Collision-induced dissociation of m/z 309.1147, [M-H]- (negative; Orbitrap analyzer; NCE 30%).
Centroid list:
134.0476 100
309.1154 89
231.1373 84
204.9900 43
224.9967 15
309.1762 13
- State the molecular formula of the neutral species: C12H18N6O2S
- Molecular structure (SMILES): CS(=O)(=O)N1CCC(CNc2ncnc3[nH]ncc23)CC1
